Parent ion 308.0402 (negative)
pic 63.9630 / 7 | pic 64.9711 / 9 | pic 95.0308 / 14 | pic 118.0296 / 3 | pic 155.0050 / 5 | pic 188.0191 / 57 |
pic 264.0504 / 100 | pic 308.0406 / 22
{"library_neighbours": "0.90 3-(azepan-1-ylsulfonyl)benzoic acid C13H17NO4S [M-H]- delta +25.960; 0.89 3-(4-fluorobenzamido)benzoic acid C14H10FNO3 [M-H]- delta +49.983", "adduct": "[M-H]-", "formula": "C14H12FNO4S", "groups": "carboxylic acid, sulfonamide, benzene ring, aryl fluoride", "smiles": "O=C(O)c1cccc(S(=O)(=O)NCc2ccccc2F)c1", "name": "3-{[(2-fluorophenyl)methyl]sulfamoyl}benzoic acid", "instrument": "Bruker timsTOF Pro 2", "collision_energy": "stepped 20/40/60 eV", "ccs": "162.9"}
